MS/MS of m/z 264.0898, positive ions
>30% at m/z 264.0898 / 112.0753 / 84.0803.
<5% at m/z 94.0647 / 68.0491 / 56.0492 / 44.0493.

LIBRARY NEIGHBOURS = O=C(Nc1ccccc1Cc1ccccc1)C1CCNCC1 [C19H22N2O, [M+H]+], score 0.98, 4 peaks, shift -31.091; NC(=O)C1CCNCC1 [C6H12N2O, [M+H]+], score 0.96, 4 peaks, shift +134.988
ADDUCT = [M+H]+
FORMULA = C13H14ClN3O
FRAGMENTS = 84.0803 C5H10N+
GROUPS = secondary amine; benzene ring; piperidine; aryl chloride
SMILES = Clc1ccc(-c2noc(C3CCNCC3)n2)cc1
INSTRUMENT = Orbitrap ID-X
COLLISION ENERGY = NCE 20%
